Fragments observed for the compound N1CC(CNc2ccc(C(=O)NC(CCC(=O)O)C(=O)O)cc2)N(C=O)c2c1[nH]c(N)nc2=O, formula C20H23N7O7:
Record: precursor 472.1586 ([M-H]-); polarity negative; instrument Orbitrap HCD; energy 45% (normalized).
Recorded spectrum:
Large, >30% at m/z 128.0345, 186.0275, 228.1244, 272.1139, 315.1198, 357.1667.
Medium, 5-30% at m/z 138.0413, 146.0449, 164.0569, 271.1302, 313.1768, 382.1623.
